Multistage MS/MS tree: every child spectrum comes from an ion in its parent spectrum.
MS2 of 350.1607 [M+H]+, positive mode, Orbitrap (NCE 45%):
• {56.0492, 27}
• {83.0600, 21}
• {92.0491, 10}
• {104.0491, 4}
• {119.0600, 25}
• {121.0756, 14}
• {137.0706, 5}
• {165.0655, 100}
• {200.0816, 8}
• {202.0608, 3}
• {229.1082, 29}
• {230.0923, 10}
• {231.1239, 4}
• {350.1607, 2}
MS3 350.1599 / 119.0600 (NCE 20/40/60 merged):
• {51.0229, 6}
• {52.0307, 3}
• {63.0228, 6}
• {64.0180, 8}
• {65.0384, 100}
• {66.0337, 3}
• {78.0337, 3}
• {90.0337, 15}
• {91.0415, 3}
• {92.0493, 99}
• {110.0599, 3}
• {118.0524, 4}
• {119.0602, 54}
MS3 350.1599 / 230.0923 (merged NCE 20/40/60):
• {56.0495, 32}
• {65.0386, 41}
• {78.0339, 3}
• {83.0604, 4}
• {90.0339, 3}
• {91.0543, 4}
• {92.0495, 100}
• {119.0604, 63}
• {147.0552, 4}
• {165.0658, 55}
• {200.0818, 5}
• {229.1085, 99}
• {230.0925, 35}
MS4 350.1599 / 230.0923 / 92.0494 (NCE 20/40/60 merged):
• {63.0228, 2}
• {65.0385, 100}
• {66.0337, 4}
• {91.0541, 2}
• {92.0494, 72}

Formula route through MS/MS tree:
C19H20N5O2+, minus C12H13N3O2 gives C7H7N2+
C19H20N5O2+, minus C7H8N2 gives C12H12N3O2+
Question: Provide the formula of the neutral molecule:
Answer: C19H19N5O2
Question: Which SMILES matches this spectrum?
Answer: Cc1c(NC(=O)c2cc3c(nn2)CCC3)c(=O)n(-c2ccccc2)n1C
